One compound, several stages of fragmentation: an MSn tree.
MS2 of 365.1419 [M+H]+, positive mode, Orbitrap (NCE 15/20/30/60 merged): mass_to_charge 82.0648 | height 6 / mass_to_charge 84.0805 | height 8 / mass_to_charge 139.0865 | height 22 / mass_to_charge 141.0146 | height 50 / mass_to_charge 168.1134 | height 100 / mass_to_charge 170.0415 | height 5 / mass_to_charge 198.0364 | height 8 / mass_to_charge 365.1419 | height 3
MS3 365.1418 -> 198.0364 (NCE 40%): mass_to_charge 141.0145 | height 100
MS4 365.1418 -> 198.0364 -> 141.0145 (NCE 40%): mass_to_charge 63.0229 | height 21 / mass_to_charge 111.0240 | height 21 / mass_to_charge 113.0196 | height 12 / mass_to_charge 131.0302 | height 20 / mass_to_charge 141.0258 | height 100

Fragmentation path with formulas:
C17H19F2N4O3+ -(C8H13N3O)-> C9H6F2NO2+ -(C2H3NO)-> C7H3F2O+
Candidate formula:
C17H18F2N4O3
Give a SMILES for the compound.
Cc1noc(C2CCCN(C(=O)CNC(=O)c3ccc(F)c(F)c3)C2)n1
